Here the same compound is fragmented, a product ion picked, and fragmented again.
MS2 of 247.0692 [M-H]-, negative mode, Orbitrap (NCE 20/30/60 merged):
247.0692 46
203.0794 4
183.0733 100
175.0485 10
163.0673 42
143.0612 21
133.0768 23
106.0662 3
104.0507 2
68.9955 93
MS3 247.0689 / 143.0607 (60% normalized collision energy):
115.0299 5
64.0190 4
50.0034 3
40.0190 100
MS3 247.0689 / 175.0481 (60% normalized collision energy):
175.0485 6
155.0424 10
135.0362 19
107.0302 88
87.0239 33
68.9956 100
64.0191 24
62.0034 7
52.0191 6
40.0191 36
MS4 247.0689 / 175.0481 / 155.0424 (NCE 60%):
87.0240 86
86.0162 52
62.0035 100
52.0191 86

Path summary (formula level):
C10H10F3N2O2-, minus CH3F3O2 gives C9H7N2-
C10H10F3N2O2-, minus C3H4O2 gives C7H6F3N2-, minus FH gives C7H5F2N2-
1. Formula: C10H11F3N2O2
2. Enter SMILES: CC(C(=O)O)n1nc(C(F)(F)F)c2c1CCC2
